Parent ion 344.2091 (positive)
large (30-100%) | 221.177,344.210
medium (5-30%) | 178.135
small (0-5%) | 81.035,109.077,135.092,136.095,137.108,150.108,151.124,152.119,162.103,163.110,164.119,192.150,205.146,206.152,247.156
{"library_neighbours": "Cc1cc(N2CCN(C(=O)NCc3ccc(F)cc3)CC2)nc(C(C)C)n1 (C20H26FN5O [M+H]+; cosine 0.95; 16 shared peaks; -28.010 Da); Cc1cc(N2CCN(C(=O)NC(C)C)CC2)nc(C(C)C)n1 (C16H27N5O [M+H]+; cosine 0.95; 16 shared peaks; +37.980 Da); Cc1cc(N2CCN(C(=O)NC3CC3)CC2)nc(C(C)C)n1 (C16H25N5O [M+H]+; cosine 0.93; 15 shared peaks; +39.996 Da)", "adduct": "[M+H]+", "neutral_mass": "343.2008", "candidate_formulas": "C10H27ClFN9O (+2.1 ppm), C18H25N5O2 (+2.9 ppm), C10H30ClN9S (-4.4 ppm), C12H30ClN5O4 (+9.3 ppm); 27 CHNOPSFCl formulas within 10 ppm", "formula": "C18H25N5O2", "precursor_ion": "C18H26N5O2+", "fragments": "221.177 C12H21N4+; 178.135 C10H16N3+; 164.119 C9H14N3+", "name": "N-[(furan-3-yl)methyl]-4-[6-methyl-2-(propan-2-yl)pyrimidin-4-yl]piperazine-1-carboxamide", "smiles": "Cc1cc(N2CCN(C(=O)NCc3ccoc3)CC2)nc(C(C)C)n1", "instrument": "Bruker timsTOF Pro 2", "collision_energy": "stepped 20/40/60 eV", "ccs": "181.4"}
